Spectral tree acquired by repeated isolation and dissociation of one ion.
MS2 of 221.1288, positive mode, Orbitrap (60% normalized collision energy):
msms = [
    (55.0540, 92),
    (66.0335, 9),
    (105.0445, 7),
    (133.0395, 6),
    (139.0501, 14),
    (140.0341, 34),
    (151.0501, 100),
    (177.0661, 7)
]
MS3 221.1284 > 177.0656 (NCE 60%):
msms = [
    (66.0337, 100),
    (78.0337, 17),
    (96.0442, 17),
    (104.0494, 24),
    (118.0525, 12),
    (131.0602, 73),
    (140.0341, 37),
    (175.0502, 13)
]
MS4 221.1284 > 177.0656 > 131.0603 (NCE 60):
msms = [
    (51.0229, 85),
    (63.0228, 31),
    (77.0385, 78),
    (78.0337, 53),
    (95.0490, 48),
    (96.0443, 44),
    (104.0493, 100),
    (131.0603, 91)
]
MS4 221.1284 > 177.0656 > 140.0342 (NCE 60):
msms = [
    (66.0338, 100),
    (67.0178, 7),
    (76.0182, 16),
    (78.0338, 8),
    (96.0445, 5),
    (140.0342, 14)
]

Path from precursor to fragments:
C12H17N2O2+ -(C3H8)-> C9H9N2O2+ -(CH2O2)-> C8H7N2+
{"adduct": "[M+H]+", "formula": "C12H16N2O2", "smiles": "CC1CCCN(c2cc(C(=O)O)ccn2)C1"}
